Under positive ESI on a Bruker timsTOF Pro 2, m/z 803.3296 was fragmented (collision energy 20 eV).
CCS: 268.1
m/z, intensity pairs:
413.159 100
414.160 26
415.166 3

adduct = [2M+Na]+
formula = C22H22N4O3
precursor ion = C44H44N8NaO6+
fragments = 413.159 C22H22N4NaO3+
